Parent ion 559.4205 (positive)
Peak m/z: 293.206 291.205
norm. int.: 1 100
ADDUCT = [2M+Na]+
FORMULA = C15H28N2O2
RDBE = 3
INSTRUMENT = Bruker timsTOF Pro 2
COLLISION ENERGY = 20 eV
CCS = 235.8
